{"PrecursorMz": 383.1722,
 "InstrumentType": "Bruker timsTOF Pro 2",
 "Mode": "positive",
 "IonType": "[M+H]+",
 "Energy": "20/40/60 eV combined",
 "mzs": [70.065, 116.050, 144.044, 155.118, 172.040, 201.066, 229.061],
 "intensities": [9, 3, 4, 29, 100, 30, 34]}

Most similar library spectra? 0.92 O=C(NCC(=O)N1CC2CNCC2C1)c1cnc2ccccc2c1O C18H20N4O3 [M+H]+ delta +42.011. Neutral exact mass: 382.1641. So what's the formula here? C20H22N4O4. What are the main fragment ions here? 229.061 C12H9N2O3+; 201.066 C11H9N2O2+; 172.040 C10H6NO2+; 155.118 C8H15N2O+; 70.065 C4H8N+. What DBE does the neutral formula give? 12. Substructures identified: amide, benzene ring, pyridine, pyrrolidine. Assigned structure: O=C(NCC(=O)N1CCCC1C(=O)NC1CC1)c1cnc2ccccc2c1O.
